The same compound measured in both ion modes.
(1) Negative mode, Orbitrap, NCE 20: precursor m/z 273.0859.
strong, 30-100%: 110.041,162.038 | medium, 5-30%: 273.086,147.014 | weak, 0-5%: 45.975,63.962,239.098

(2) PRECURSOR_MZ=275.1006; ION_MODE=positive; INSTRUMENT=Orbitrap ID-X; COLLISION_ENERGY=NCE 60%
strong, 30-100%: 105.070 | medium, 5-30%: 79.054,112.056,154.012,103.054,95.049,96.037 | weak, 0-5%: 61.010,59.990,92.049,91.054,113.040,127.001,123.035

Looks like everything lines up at 274.0932 from 273.0859 as [M-H]-; 274.0933 from 275.1006 as [M+H]+ neutral.
formula: C15H15FN2S
fragments: from the [M+H]+ precursor, 154.012 C7H5FNS+, 112.056 C6H7FN+, 105.070 C8H9+, 103.054 C8H7+, 79.054 C6H7+
smiles: CC(NC(=S)Nc1ccc(F)cc1)c1ccccc1
